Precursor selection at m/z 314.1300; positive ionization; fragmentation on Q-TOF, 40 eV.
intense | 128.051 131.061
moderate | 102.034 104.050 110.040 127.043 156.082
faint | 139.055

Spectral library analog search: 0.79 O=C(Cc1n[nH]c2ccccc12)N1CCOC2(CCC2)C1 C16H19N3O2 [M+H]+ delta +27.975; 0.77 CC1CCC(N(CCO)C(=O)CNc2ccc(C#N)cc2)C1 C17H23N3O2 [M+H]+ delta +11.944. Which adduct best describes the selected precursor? [M+H]+. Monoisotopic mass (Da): 313.1227. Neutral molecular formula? C17H16FN3O2. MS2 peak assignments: 156.082 C8H11FNO+, 131.061 C8H7N2+, 128.051 C6H7FNO+, 127.043 C6H6FNO+, 104.050 C7H6N+. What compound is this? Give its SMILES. CCOc1cc(F)ccc1NC(=O)CNc1ccc(C#N)cc1.
